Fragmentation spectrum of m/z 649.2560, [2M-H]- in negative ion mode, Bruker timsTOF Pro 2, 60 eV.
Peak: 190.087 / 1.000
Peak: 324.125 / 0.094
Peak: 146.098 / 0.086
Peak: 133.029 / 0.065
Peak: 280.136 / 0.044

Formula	C19H19NO4
Groups	carboxylic acid; amide; phenol; benzene ring
Smiles	O=C(O)CC1CCN(C(=O)Cc2ccc(O)cc2)c2ccccc21
